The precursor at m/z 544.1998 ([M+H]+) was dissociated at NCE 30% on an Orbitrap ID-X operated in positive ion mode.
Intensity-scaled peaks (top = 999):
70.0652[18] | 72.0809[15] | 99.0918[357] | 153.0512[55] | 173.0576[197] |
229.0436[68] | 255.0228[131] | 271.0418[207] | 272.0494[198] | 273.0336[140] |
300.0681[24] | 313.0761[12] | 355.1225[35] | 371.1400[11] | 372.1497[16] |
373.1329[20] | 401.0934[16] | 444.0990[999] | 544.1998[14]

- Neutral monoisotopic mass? 543.1916
- Formulas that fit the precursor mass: C24H29F4N5O3S (-0.4 ppm), C19H41ClF2N3O4PS2 (-1.4 ppm), C27H28F3N5O2S (+1.7 ppm), C20H38Cl2F3N3O4S (+2.4 ppm), C28H37Cl2F2NOS (-2.9 ppm); 226 CHNOPSFCl formulas within 5 ppm
- Formula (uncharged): C27H28F3N5O2S
- Groups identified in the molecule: amide, tertiary amine, benzene ring, piperazine, thiophene, imidazole, trifluoromethyl
- Can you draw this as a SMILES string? c12cc(CN3CCN(C)CC3)ccc1ncn2-c1cc(OC(C)c2ccccc2C(F)(F)F)c(C(N)=O)s1
